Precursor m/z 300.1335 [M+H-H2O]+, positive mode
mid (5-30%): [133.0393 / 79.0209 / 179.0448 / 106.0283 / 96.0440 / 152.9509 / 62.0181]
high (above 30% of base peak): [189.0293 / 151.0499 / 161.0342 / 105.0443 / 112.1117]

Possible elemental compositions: C14H21F2N3OS (-1.7 ppm), C16H19N3O4 (-2.4 ppm), C9H24FN5O2S2 (+3.9 ppm); 18 CHNOPSFCl formulas within 5 ppm. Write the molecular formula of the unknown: C16H19N3O4. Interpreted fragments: 189.0293 C9H5N2O3+; 161.0342 C8H5N2O2+; 112.1117 C7H14N+. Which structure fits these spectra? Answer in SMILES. CC(C)(O)C1CCCN1C(=O)c1ccc2[nH]c(=O)c(=O)[nH]c2c1. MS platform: Orbitrap ID-X. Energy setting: NCE 60%.
